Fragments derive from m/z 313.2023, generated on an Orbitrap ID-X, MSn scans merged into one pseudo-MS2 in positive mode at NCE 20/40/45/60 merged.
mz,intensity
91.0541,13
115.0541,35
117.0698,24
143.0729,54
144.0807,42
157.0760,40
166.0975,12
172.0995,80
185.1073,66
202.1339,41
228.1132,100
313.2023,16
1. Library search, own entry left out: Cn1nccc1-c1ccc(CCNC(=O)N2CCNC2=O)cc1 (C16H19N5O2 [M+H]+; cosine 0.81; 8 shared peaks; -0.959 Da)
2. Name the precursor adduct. [M+H]+
3. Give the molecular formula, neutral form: C18H24N4O
4. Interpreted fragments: 228.1132 C13H14N3O+, 202.1339 C12H16N3+, 185.1073 C12H13N2+, 172.0995 C11H12N2+, 157.0760 C10H9N2+, 91.0541 C7H7+
5. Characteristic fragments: 91.0541 = benzyl/tropylium
6. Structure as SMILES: Cn1nccc1-c1ccc(CCNC(=O)NC2CCCC2)cc1
